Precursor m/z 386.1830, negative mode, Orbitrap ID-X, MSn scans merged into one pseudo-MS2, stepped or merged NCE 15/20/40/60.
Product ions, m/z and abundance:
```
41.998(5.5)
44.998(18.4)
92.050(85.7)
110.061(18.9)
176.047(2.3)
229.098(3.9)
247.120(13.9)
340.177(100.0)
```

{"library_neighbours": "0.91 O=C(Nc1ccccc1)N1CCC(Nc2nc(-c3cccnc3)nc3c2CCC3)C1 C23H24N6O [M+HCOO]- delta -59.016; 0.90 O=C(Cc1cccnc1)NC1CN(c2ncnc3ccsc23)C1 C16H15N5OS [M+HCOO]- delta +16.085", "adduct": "[M+HCOO]-", "candidate_formulas": "C18H23N5O2 (-1.1 ppm), C13H24ClN9 (+1.4 ppm), C15H29F2NO3S (+3.4 ppm), C11H28FN7S2 (+4.8 ppm); 16 CHNOPSFCl formulas within 5 ppm", "formula": "C18H23N5O2", "precursor_ion": "C19H24N5O4-", "fragments": "340.177 C18H22N5O2-; 247.120 C12H15N4O2-; 229.098 C13H13N2O2-; 110.061 C6H8NO-; 92.050 C6H6N-; 41.998 CNO-", "neutral_losses": "CH2O2 (formic acid from the adduct) to 340.177", "diagnostic_ions": "41.998 = cyanate", "smiles": "c1ccccc1NC(=O)N1CCCC(C(=O)N(C)c2cnn(C)c2)C1"}
